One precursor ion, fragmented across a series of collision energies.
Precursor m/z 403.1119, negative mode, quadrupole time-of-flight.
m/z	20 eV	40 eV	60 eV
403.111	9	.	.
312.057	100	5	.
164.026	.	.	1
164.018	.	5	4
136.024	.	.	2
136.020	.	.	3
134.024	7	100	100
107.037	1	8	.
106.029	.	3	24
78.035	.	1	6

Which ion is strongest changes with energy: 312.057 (C16H12N2O3S-) at the low end, 134.024 (C7H4NO2-) at the high end.
Adduct: [M-H]-
Formula: C23H20N2O3S
Name: N-[4-(benzyloxy)phenyl]-2-(3-oxo-3,4-dihydro-2H-1,4-benzothiazin-4-yl)acetamide
Smiles: O=C(CN1C(=O)CSc2ccccc21)Nc1ccc(OCc2ccccc2)cc1
